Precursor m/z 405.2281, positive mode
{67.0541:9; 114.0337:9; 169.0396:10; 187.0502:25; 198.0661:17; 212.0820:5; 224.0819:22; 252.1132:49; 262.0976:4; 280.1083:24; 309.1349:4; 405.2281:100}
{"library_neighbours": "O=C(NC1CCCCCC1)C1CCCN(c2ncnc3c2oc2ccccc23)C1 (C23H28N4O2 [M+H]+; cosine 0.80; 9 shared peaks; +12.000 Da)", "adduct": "[M+H]+", "formula": "C24H28N4O2", "fragments": "309.1349 C17H17N4O2+, 280.1083 C16H14N3O2+, 252.1132 C15H14N3O+, 224.0819 C13H10N3O+, 212.0820 C12H10N3O+, 198.0661 C11H8N3O+, 169.0396 C10H5N2O+, 67.0541 C5H7+", "smiles": "O=C(NCCC1=CCCCC1)C1CCCN(c2ncnc3c2oc2ccccc23)C1", "instrument": "Orbitrap ID-X, MSn scans merged into one pseudo-MS2", "collision_energy": "NCE 20/40/60 merged"}
